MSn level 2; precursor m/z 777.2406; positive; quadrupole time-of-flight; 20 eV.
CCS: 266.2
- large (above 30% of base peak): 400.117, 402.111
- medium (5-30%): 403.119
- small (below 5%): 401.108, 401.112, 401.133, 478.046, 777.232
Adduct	[2M+Na]+
Neutral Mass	377.1255
Formula	C17H20ClN5O3
Precursor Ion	C34H40Cl2N10NaO6+
